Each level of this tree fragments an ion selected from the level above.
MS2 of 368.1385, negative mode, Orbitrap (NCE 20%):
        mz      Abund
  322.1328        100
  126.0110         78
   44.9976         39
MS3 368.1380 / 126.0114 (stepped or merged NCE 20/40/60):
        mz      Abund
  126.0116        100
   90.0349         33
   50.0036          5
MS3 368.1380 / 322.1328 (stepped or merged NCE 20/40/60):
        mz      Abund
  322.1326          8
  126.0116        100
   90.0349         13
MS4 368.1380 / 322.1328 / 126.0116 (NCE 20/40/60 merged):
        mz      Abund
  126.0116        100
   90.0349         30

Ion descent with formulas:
C17H23ClN3O4-, minus C11H18N2O4 gives C6H5ClN-
C17H23ClN3O4-, minus CH2O2 gives C16H21ClN3O2-, minus C10H16N2O2 gives C6H5ClN-
ADDUCT	[M+HCOO]-
FORMULA	C16H22ClN3O2
SMILES	c1(NC(=O)NCC2(N3CCOCC3)CCC2)ccccc1Cl
